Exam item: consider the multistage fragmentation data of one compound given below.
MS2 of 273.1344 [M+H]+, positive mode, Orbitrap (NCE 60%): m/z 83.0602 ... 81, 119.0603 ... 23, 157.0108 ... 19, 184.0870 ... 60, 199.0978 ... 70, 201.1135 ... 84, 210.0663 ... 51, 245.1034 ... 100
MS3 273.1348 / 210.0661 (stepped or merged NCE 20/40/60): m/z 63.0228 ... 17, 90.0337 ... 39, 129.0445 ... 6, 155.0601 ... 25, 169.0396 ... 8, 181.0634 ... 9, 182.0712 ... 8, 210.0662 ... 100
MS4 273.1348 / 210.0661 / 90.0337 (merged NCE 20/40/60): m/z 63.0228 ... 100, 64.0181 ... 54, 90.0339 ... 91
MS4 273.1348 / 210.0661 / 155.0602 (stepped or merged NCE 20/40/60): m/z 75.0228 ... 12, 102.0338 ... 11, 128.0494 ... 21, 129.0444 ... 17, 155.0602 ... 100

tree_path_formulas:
C14H17N4O2+, minus C2H9NO gives C12H8N3O+, minus C6H4N2O gives C6H4N+
C14H17N4O2+, minus C2H9NO gives C12H8N3O+, minus C2HNO gives C10H7N2+
{"formula": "C14H16N4O2", "smiles": "CCOC(=O)c1ccc(Nc2nc(C)cc(N)n2)cc1"}
